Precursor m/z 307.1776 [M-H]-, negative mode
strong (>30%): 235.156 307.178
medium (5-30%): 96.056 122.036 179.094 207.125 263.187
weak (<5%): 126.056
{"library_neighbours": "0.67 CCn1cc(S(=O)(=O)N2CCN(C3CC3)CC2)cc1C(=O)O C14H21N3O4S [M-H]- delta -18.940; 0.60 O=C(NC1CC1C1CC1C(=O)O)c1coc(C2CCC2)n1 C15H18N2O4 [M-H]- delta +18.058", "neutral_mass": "308.1848", "candidate_formulas": "C15H24N4O3 (+0.1 ppm), C15H24F4N2 (-8.7 ppm), C11H20N10O (+8.8 ppm); 15 CHNOPSFCl formulas within 10 ppm", "formula": "C15H24N4O3", "precursor_ion": "C15H23N4O3-", "fragments": "263.187 C14H23N4O-, 235.156 C12H19N4O-, 207.125 C10H15N4O-, 179.094 C8H11N4O-, 126.056 C6H8NO2-, 122.036 C5H4N3O-, 96.056 C4H6N3-", "groups": "carboxylic acid; amide; tertiary amine; pyrrolidine; pyrazole", "smiles": "Cc1cc(NC(=O)CN2CCCC2C(=O)O)n(C(C)(C)C)n1", "name": "(2R)-1-{[(1-tert-butyl-3-methyl-1H-pyrazol-5-yl)carbamoyl]methyl}pyrrolidine-2-carboxylic acid", "instrument": "Bruker timsTOF Pro 2", "collision_energy": "stepped 20/40/60 eV", "ccs": "178.2"}
